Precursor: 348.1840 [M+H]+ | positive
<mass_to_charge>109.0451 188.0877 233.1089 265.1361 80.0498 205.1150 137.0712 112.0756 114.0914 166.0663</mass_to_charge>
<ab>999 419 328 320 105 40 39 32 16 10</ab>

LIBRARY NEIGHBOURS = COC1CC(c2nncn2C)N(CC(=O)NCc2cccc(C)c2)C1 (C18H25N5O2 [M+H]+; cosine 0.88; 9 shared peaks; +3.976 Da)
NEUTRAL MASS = 347.1758
CANDIDATE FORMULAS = C17H22FN5O2 (+2.8 ppm), C17H25N5OS (-3.6 ppm), C22H22FN3 (-8.8 ppm); 39 CHNOPSFCl formulas within 10 ppm
FORMULA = C17H22FN5O2
FRAGMENTS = 265.1361 C14H18FN2O2+; 233.1089 C13H14FN2O+; 109.0451 C7H6F+
SMILES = COC1CC(c2nncn2C)N(CC(=O)NCc2ccccc2F)C1
INSTRUMENT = Bruker timsTOF Pro 2
COLLISION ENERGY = 40 eV
CCS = 184.8
